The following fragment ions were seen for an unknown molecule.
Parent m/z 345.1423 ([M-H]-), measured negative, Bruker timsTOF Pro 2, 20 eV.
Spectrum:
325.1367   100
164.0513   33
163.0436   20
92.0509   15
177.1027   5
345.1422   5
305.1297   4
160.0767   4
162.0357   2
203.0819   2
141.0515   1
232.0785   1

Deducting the [M-H]- adduct from the precursor gives 345.1423 + 1.0073 = 346.1496 Da.
Of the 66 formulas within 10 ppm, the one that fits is C19H20F2N2O2 (+0.8 ppm, RDBE 10).
Taking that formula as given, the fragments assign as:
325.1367 C19H18FN2O2-, loss of hydrogen fluoride (FH)
305.1297 C19H17N2O2-, loss of F2H2
177.1027 C10H13N2O-, loss of C9H6F2O
164.0513 C9H7FNO-, loss of C10H12FNO
163.0436 C9H6FNO-, loss of C10H13FNO
160.0767 C10H10NO-, loss of C9H9F2NO
92.0509 C6H6N-, loss of C13H13F2NO2
It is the C19H20F2N2O2 compound drawn as CC(C(=O)NC(C)(C)C(=O)Nc1ccccc1)c1c(F)cccc1F.
Stereochemistry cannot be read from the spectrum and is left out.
